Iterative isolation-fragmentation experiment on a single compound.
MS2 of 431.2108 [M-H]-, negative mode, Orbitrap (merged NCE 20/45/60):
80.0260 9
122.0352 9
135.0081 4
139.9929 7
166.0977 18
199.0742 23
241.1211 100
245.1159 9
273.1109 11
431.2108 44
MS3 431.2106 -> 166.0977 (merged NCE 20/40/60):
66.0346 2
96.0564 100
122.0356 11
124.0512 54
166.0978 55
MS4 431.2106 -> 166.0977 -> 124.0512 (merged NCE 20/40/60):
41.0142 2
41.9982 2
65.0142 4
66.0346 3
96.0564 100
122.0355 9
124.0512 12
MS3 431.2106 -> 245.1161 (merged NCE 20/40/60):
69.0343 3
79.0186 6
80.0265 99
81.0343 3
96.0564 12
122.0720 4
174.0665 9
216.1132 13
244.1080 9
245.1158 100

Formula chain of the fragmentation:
C22H31N4O3S- -(C14H19NO2S)-> C8H12N3O- -(C3H6)-> C5H6N3O-
FORMULA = C22H32N4O3S
SMILES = CCN(C1CCCCC1)S(=O)(=O)c1ccc(C(=O)Nc2cc(C)nn2C(C)C)cc1
